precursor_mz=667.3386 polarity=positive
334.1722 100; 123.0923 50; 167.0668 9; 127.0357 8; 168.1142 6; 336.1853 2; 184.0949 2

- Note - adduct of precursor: [2M+H]+
- Which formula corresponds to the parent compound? C18H21F2N3O
- Ring/double-bond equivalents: 9
- Please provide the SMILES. Cc1n[nH]c(C)c1C(C)C(=O)NCC1(c2c(F)cccc2F)CC1
- Instrument: Bruker timsTOF Pro 2
- Energy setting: 60 eV
- CCS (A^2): 256.0
